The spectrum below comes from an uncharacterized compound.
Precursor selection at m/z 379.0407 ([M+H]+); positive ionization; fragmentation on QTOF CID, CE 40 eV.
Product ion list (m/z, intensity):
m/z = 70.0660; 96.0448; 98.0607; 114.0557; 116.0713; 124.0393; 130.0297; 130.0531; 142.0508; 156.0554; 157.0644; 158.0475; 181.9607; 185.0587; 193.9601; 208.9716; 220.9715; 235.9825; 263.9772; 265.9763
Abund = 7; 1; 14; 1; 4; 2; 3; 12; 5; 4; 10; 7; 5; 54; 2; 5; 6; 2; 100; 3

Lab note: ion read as [M+H]+, so M = 379.0407 - 1.0073 = 378.0334 Da.
Elemental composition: C15H15BrN4O3, +1.8 ppm, RDBE 10.
Subformula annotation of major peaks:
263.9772 C10H7BrN3O+, loss of C5H9NO2
220.9715 C9H6BrN2+, loss of C6H10N2O3
156.0554 C9H6N3+, loss of C6H10BrNO3
142.0508 C6H8NO3+, loss of C9H8BrN3
116.0713 C5H10NO2+, loss of C10H6BrN3O
98.0607 C5H8NO+, loss of C10H8BrN3O2
70.0660 C4H8N+, loss of C11H8BrN3O3; pyrrolinium (proline/pyrrolidine immonium)
Give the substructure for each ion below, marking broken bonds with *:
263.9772 *C(=O)Nc1cnn(-c2ccccc2Br)c1
220.9715 *c1cnn(-c2ccccc2Br)c1
156.0554 *Nc1cnn(-c2ccccc2*)c1
142.0508 *C(=O)N1CCC(C(=O)O)C1
Record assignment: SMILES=O=C(O)C1CCN(C(=O)Nc2cnn(-c3ccccc3Br)c2)C1; formula=C15H15BrN4O3
